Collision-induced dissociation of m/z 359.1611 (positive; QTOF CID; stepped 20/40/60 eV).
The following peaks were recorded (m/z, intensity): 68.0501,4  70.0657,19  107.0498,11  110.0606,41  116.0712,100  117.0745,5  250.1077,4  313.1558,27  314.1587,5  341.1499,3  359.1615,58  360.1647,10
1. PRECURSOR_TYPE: [M+H]+
2. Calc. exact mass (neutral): 358.1529
3. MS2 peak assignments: 313.1558 C18H21N2O3+; 116.0712 C5H10NO2+; 110.0606 C6H8NO+
4. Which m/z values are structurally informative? 107.0498 = hydroxybenzyl, 70.0657 = pyrrolinium (proline/pyrrolidine immonium)
5. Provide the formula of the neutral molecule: C19H22N2O5
6. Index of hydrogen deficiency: 10
7. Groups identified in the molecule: carboxylic acid; amide; benzene ring; pyrrolidine
8. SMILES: Cc1noc(C)c1COc1ccc(CC(=O)N2CCCC2C(=O)O)cc1
